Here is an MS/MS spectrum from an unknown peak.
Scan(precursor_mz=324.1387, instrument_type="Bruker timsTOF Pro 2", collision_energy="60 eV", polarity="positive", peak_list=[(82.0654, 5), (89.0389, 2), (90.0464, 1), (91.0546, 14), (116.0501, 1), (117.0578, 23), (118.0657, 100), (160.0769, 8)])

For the [M+H]+ case the neutral comes to 324.1387 - 1.0073 = 323.1314 Da.
Taking C15H21N3O3S from the 41 candidates at 10 ppm (+3.3 ppm error, RDBE 7).
Fragment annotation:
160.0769 C10H10NO+, loss of C5H12N2O2S
118.0657 C8H8N+, loss of C7H14N2O3S
117.0578 C8H7N+, loss of C7H15N2O3S
91.0546 C7H7+, loss of C8H15N3O3S; benzyl/tropylium
82.0654 C5H8N+, loss of C10H14N2O3S
Q: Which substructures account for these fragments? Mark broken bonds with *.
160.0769 *c1ccc2c(c1)N(C(C)=O)CC2
118.0657 *c1ccc2c(c1)N(*)CC2
117.0578 *c1ccc2c(c1)N(*)CC2
82.0654 *CC1CCN(*)C1
Spectrum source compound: CC(=O)N1CCc2ccc(S(=O)(=O)N3CCC(CN)C3)cc21, C15H21N3O3S.
